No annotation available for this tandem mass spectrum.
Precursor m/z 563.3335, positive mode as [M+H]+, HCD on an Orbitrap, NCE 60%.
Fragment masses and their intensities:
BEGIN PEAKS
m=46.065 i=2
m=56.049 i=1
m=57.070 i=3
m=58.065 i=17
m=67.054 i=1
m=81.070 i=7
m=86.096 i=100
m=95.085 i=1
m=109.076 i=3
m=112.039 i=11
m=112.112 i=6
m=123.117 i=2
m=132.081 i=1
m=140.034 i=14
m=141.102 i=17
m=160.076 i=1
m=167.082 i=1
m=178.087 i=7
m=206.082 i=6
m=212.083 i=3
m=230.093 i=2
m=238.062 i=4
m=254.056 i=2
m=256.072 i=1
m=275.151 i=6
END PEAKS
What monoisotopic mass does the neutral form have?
562.3268
Major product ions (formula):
238.062 C13H8N3O2+, 212.083 C12H10N3O+, 141.102 C7H13N2O+, 112.112 C7H14N+, 86.096 C5H12N+, 81.070 C6H9+, 58.065 C3H8N+
Which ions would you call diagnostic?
57.070 = butyl cation
What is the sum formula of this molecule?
C31H42N6O4
Output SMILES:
CCN1C(C)(C)CC(Oc2ccc(C(=O)Nc3ccc(NC(=O)Nc4cc(C(C)(C)C)on4)cc3)nc2)CC1(C)C
